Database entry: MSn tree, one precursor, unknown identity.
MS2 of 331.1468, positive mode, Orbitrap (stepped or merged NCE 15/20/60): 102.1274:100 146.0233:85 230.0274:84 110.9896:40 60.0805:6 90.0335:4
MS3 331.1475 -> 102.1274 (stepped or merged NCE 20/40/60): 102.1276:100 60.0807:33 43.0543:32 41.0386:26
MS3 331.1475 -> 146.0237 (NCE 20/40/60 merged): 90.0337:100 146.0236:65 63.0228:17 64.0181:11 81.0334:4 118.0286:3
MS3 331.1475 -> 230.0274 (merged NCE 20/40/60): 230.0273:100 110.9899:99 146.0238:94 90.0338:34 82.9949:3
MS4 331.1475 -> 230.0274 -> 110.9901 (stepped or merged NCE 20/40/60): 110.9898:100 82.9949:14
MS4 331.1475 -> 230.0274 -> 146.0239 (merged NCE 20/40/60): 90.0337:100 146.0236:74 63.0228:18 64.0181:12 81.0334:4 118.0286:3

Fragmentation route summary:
C18H23N2O2S+ -(C12H7NO2S)-> C6H16N+
C18H23N2O2S+ -(C10H19NS)-> C8H4NO2+
C18H23N2O2S+ -(C6H15N)-> C12H8NO2S+ -(C7H5NO)-> C5H3OS+
C18H23N2O2S+ -(C6H15N)-> C12H8NO2S+ -(C4H4S)-> C8H4NO2+
Q: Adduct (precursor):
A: [M+H]+
Q: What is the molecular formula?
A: C18H22N2O2S
Q: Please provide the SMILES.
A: CCCN(CCC)C(=O)c1ccccc1NC(=O)c1cccs1
